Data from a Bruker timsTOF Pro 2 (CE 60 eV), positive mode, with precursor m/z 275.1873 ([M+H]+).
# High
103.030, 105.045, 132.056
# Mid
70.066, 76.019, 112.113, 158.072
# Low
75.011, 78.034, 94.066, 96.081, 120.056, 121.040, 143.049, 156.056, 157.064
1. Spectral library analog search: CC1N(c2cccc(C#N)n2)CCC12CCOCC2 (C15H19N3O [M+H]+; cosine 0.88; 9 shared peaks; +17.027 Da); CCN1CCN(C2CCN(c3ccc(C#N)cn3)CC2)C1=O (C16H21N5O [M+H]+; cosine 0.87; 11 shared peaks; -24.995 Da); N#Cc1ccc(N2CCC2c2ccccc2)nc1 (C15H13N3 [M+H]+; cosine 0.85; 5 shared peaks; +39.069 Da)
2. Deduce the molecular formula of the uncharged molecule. C15H22N4O
3. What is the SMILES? N1(CC(O)CNc2cc(C#N)ccn2)CCC(C)CC1
4. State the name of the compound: 2-{[2-hydroxy-3-(4-methylpiperidin-1-yl)propyl]amino}pyridine-4-carbonitrile
